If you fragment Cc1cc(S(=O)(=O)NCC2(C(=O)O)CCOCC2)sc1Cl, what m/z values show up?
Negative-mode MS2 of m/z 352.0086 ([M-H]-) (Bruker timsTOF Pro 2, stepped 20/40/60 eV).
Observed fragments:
strong: 209.9458 [C5H5ClNO2S2-], 352.0092 [C12H15ClNO5S2-]. medium: 77.9664 [NO2S-], 173.9691 [C5H4NO2S2-].
CCS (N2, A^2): 173.1
